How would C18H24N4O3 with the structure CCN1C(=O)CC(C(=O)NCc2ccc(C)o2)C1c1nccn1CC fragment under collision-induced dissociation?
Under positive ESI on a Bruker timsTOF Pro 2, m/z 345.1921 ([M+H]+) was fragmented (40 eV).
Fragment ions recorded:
- abundant (30-100%): 95.0498 [C6H7O+]
- less abundant (5-30%): 97.0767 [C5H9N2+], 163.0869 [C9H11N2O+], 135.0922 [C8H11N2+], 152.1188 [C8H14N3+]
- low abundance (0-5%): 206.0926 [C10H12N3O2+], 206.1291 [C11H16N3O+], 112.0762 [C6H10NO+], 234.1242 [C12H16N3O2+], 138.0554 [C7H8NO2+], 189.0665 [C10H9N2O2+], 84.0817 [C5H10N+]
